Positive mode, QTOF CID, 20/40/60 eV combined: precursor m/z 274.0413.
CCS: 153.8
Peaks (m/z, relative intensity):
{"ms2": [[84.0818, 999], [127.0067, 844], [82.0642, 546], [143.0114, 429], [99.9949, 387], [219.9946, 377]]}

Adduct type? [M+H-NH3]+. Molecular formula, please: C10H15ClN4O2S. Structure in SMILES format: Nc1ncc(Cl)cc1S(=O)(=O)N1CCCC(N)C1.
